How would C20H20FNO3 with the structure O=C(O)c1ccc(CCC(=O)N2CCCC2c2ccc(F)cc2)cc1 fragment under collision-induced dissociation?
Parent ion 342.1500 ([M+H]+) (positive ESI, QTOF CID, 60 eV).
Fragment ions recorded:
ion at 109.045, 100 = C7H6F+ | ion at 103.055, 19 | ion at 105.070, 17 | ion at 149.077, 17 = C10H10F+ | ion at 134.053, 15 = C9H7F+ | ion at 77.039, 11 | ion at 107.050, 10 | ion at 131.050, 9 = C9H7O+ | ion at 129.070, 8 = C10H9+ | ion at 79.055, 8 | ion at 128.062, 7 = C10H8+ | ion at 147.061, 6 = C10H8F+ | ion at 135.045, 6 | ion at 133.045, 6 = C9H6F+ | ion at 83.030, 5 | ion at 127.055, 4 | ion at 121.045, 4 = C8H6F+ | ion at 149.061, 3 | ion at 146.054, 2 = C10H7F+ | ion at 101.039, 2 = C8H5+
Collision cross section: 184.0
